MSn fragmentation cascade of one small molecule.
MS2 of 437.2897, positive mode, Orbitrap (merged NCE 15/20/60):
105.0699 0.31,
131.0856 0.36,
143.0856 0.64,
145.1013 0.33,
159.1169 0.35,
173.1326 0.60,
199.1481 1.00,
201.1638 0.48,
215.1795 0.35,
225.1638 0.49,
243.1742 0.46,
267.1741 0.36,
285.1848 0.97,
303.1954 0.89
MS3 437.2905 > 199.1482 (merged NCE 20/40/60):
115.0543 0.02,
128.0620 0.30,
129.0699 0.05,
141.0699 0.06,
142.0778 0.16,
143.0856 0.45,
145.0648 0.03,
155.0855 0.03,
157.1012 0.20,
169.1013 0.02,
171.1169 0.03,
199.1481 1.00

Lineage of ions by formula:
C25H41O6+ -(C10H22O6)-> C15H19+
1. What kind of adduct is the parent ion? [M+H]+
2. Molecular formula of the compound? C25H40O6
3. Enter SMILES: C(C)(C)(CC)C(=O)OC1CC(C)C=C2C=CC(C)C(CCC(O)CC(O)CC(=O)O)C21
4. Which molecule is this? Simvastatin acid
